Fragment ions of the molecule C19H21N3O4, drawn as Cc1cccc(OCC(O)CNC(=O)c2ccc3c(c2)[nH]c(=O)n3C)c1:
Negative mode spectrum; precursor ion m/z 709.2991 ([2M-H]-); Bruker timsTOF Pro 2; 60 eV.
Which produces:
- 354.148 [22] (C19H20N3O4-)
- 246.089 [100] (C12H12N3O3-)
- 228.077 [9] (C12H10N3O2-)
- 216.078 [3] (C11H10N3O2-)
- 190.065 [3]
- 186.067 [3] (C10H8N3O-)
- 107.050 [19] (C7H7O-)
Ion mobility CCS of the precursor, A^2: 258.1
